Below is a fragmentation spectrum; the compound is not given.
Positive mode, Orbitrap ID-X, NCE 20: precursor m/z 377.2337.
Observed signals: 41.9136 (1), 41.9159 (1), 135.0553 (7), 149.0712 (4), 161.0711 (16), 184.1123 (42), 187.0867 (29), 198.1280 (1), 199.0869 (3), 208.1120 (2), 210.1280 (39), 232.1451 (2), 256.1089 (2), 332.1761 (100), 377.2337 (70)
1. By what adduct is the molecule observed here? [M+H]+
2. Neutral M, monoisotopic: 376.2263
3. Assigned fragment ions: 332.1761 C21H22N3O+; 210.1280 C15H16N+; 199.0869 C12H11N2O+; 187.0867 C11H11N2O+; 184.1123 C13H14N+; 161.0711 C9H9N2O+; 149.0712 C8H9N2O+; 135.0553 C7H7N2O+
4. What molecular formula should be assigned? C23H28N4O
5. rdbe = 12
6. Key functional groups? amide, benzene ring, pyridine, indole, piperidine
7. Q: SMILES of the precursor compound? CCc1cccc2c(C3CCN(c4ncccc4C(=O)N(C)C)CC3)c[nH]c12
